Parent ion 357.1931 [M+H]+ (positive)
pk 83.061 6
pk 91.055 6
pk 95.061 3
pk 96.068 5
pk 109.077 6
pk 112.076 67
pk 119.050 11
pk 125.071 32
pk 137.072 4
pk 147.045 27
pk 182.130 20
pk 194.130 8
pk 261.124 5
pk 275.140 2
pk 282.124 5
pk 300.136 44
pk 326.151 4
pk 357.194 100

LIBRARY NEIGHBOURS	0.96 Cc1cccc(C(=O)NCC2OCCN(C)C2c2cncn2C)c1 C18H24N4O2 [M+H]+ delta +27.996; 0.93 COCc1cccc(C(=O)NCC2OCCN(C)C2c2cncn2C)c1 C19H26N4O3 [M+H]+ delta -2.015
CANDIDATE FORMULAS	C10H26FN8O3P (+2.4 ppm), C19H24N4O3 (+2.8 ppm), C13H26F2N4O5 (-3.7 ppm), C9H22F6N8 (-3.8 ppm), C17H23F3N4O (+9.6 ppm); 49 CHNOPSFCl formulas within 10 ppm
FORMULA	C19H24N4O3
RDBE	10
SMILES	CN1CCOC(CNC(=O)c2ccc3c(c2)COC3)C1c1cncn1C
INSTRUMENT	Bruker timsTOF Pro 2
COLLISION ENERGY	stepped 20/40/60 eV
CCS	189.0
